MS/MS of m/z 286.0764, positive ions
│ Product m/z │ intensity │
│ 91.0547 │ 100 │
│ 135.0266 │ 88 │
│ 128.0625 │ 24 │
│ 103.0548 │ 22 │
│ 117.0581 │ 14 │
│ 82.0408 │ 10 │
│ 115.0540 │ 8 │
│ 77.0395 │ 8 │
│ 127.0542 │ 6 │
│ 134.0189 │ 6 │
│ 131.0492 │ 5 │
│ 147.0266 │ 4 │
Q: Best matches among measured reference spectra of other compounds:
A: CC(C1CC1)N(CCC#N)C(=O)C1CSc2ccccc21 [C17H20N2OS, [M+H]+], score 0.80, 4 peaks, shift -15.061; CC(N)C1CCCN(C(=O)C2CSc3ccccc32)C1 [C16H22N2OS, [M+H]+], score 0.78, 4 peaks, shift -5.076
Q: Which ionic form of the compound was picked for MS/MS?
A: [M+H-CH3OH]+
Q: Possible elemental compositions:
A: C14H15N5O2S (+2.2 ppm), C12H22Cl2FNO3 (-2.3 ppm), C13H19NO6S (+6.4 ppm), C9H13F2N9S (-9.2 ppm); 57 CHNOPSFCl formulas within 10 ppm
Q: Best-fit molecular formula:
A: C14H15N5O2S
Q: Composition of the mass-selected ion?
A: C13H12N5OS+
Q: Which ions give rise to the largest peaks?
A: 135.0266 C8H7S+; 115.0540 C9H7+; 103.0548 C8H7+; 91.0547 C7H7+; 82.0408 C3H4N3+
Q: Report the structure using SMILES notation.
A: COC(CSc1nnc(Cn2cncn2)o1)c1ccccc1
Q: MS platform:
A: Bruker timsTOF Pro 2
Q: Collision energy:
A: 40 eV
Q: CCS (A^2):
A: 176.9
